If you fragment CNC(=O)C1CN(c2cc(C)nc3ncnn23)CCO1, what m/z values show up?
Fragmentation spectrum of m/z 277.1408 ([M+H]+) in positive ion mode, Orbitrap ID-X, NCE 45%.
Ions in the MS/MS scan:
#m/z, INTENSITY
176.0933, 1000
277.1413, 556
149.0824, 415
218.1040, 356
109.0510, 280
162.0775, 215
149.0696, 203
206.1039, 176
134.0714, 108
175.0617, 67
135.0667, 63
202.0726, 61
108.0557, 61
107.0604, 48
150.0776, 46
86.0601, 45
190.1086, 43
148.0744, 42
58.0651, 41
190.0724, 39
